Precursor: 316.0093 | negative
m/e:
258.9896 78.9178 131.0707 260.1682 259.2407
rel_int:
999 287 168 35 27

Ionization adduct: [M-H]-. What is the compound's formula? C11H13BrFN3O2. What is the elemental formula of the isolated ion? C11H12BrFN3O2-. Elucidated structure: CNC(=O)NC(=O)CNc1cc(Br)c(F)cc1C. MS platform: Bruker timsTOF Pro 2. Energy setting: 20/40/60 eV combined. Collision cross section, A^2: 172.7.
